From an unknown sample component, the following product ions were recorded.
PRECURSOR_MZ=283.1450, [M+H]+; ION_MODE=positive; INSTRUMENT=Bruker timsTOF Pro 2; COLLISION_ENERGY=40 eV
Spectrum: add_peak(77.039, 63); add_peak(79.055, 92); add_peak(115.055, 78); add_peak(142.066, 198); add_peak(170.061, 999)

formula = C17H18N2O2
smiles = Cc1ccc2cccc(C(=O)NC3C=CC(CO)C3)c2n1
